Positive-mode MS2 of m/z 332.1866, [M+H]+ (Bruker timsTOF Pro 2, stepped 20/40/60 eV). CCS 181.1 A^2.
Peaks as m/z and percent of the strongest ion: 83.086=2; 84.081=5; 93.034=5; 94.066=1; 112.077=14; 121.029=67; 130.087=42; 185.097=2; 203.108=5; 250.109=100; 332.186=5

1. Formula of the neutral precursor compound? C19H25NO4
2. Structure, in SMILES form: C(=O)(O)C1CCN(C(=O)c2ccccc2OC2CCCCC2)CC1
